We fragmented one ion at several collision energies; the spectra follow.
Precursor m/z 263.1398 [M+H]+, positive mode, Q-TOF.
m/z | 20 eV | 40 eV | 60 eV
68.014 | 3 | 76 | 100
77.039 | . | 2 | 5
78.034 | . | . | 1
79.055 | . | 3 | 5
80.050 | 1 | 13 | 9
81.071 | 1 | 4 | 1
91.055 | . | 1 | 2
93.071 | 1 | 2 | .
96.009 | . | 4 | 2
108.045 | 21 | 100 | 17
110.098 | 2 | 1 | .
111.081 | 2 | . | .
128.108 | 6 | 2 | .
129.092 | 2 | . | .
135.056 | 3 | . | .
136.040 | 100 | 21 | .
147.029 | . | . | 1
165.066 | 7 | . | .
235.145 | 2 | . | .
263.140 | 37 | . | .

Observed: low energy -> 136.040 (C7H6NO2+) base peak; high energy -> 68.014 (C3H2NO+) base peak.
FRAGMENTS: 136.040 C7H6NO2+, 108.045 C6H6NO+, 80.050 C5H6N+, 68.014 C3H2NO+
FORMULA: C14H18N2O3
SMILES: O=C(c1conc1C1CC1)N1CC(C2CCOC2)C1
NAME: 3-cyclopropyl-4-[3-(oxolan-3-yl)azetidine-1-carbonyl]-1,2-oxazole
